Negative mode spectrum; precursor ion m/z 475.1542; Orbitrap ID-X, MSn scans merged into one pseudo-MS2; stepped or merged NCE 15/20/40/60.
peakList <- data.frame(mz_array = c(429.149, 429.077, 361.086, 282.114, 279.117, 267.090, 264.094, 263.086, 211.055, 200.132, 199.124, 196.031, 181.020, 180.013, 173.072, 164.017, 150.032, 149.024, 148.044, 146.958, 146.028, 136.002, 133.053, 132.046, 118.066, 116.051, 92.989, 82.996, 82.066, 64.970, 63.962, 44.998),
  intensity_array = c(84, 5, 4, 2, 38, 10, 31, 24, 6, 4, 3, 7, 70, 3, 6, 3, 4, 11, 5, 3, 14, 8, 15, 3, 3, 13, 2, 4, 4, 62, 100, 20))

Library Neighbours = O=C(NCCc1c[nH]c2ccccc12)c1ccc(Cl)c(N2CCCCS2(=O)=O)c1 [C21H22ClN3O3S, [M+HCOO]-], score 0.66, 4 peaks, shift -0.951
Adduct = [M+HCOO]-
Neutral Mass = 430.1562
Formula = C22H26N2O5S
Fragments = 429.149 C22H25N2O5S-; 181.020 C8H7NO2S-; 63.962 O2S-
Neutral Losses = CH2O2 (formic acid from the adduct) to 429.149
Groups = amide, methoxy, sulfonamide, benzene ring
Smiles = COc1ccc(C(=O)N2CCc3cc(S(=O)(=O)NC4CCCC4)ccc32)c(OC)c1
